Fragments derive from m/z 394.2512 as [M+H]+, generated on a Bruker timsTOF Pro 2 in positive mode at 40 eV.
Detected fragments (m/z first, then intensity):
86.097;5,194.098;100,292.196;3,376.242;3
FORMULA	C21H32FN3O3
FRAGMENTS	292.196 C17H25FN2O+; 194.098 C11H13FNO+; 86.097 C5H12N+
SMILES	CC(C)N1CCC(O)(CNC(=O)C(c2ccccc2F)N2CCOCC2)CC1
